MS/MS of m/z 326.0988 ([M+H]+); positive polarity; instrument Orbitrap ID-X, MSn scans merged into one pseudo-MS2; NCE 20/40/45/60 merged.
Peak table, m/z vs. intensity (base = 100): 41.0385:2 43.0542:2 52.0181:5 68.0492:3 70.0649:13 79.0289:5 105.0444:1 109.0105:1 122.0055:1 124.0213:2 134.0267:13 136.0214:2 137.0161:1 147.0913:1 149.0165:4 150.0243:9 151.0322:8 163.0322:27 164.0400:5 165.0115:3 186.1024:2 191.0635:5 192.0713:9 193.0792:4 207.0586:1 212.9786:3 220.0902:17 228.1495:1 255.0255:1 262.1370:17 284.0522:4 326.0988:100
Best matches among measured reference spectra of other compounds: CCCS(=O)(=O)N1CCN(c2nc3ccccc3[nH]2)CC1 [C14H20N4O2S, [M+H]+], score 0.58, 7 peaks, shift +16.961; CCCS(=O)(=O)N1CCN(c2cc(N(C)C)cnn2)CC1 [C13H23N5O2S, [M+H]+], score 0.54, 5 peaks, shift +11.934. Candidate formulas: C14H19N3O2S2 (-1.1 ppm), C13H15N3O7 (+1.6 ppm), C8H16ClF4N5O2 (-4.1 ppm); 31 CHNOPSFCl formulas within 5 ppm. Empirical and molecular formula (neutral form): C14H19N3O2S2. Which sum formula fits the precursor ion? C14H20N3O2S2+. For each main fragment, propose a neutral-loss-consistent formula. 163.0322 C8H7N2S+; 134.0267 C4H8NO2S+; 70.0649 C4H8N+. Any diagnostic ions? 70.0649 = pyrrolinium (proline/pyrrolidine immonium). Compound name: 1-PROPYL-5-[5-(PYRROLIDINE-1-SULFONYL)THIOPHEN-3-YL]-1H-PYRAZOLE. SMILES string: O=S(=O)(c1cc(-c2ccnn2CCC)cs1)N1CCCC1.
